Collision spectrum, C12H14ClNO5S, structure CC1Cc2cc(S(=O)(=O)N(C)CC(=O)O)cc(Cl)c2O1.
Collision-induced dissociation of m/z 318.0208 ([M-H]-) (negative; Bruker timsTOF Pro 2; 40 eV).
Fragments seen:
abundant [over 30%]: m/z 167.027 230.988
less abundant [5 to 30%]: m/z 260.016
